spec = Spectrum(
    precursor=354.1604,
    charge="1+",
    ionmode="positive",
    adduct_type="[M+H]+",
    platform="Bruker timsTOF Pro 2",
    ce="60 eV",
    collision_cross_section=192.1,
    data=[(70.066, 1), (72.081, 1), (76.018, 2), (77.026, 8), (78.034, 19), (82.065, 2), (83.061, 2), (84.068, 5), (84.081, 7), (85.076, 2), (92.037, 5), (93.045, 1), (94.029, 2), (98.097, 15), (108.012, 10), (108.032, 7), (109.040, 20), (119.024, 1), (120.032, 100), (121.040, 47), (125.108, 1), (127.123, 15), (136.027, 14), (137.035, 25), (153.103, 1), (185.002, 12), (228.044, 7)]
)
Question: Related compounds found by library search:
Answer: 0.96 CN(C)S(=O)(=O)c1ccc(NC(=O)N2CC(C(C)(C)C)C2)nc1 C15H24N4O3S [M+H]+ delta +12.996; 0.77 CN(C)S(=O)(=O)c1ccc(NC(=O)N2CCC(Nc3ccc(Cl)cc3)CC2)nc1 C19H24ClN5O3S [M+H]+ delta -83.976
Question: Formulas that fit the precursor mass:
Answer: C20H20FN3O2 (-2.4 ppm), C15H23N5O3S (+2.7 ppm), C13H20FN9S (-4.3 ppm), C10H24ClN9OS (+5.1 ppm), C12H19N9O4 (-8.1 ppm); 52 CHNOPSFCl formulas within 10 ppm
Question: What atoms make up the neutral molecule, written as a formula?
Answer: C15H23N5O3S
Question: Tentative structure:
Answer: CN(C)S(=O)(=O)c1ccc(NC(=O)N2CCN(C3CC3)CC2)nc1
Question: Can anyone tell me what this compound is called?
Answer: 4-cyclopropyl-N-[5-(dimethylsulfamoyl)pyridin-2-yl]piperazine-1-carboxamide
